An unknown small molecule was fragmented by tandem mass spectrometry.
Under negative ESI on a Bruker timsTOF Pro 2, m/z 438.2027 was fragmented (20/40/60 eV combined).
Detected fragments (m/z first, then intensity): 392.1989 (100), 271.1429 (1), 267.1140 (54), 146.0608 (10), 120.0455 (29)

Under [M+HCOO]-, neutral M equals 438.2027 - 44.9982 = 393.2045 Da.
Q: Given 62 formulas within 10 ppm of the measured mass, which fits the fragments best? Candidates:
C17H28N7O2P +0.7 ppm, 100%
C21H29F2N3S -1.3 ppm, 100%
C23H27N3O3 -1.9 ppm, 100%
C19H23N9O +4.9 ppm, 100%
Fragment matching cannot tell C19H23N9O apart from C23H27N3O3; the correct formula is C23H27N3O3 (-1.9 ppm, RDBE 12).
Diagnostic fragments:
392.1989 C23H26N3O3-, loss of formic acid from the adduct (CH2O2)
267.1140 C16H15N2O2-, loss of C8H13NO3
146.0608 C9H8NO-, loss of C15H20N2O4
120.0455 C7H6NO-, loss of C17H22N2O4
Possible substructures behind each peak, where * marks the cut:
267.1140 *NC(=O)CC(NC(=O)c1ccccc1)c1ccccc1
120.0455 *NC(=O)c1ccccc1
Conclusion: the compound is O=C(CC(NC(=O)c1ccccc1)c1ccccc1)NCCC(=O)N1CCCC1, formula C23H27N3O3.
